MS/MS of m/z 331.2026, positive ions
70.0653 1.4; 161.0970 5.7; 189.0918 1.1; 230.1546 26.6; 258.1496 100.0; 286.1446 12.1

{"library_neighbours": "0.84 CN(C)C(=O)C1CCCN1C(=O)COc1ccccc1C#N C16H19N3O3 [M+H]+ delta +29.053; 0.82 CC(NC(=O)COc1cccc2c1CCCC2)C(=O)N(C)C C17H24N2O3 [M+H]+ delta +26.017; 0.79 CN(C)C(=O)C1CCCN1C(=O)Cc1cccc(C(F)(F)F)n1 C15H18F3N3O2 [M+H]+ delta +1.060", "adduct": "[M+H]+", "candidate_formulas": "C9H27FN8O2S (-2.6 ppm), C19H26N2O3 (+3.0 ppm), C17H23FN6 (-4.5 ppm), C14H24F2N6O (-8.0 ppm); 25 CHNOPSFCl formulas within 10 ppm", "formula": "C19H26N2O3", "fragments": "286.1446 C17H20NO3+; 258.1496 C16H20NO2+; 230.1546 C15H20NO+; 161.0970 C11H13O+", "smiles": "CN(C)C(=O)C1CCCN1C(=O)COc1ccc2c(c1)CCCC2", "instrument": "Bruker timsTOF Pro 2", "collision_energy": "20 eV", "ccs": "184.4"}
